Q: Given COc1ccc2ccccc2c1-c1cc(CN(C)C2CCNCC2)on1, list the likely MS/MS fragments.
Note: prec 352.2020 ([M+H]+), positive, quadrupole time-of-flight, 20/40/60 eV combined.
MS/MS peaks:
72.081/11.3
84.081/49.8
183.069/12.1
198.092/5.8
210.056/8.4
238.088/7.5
269.129/100.0
352.202/12.4
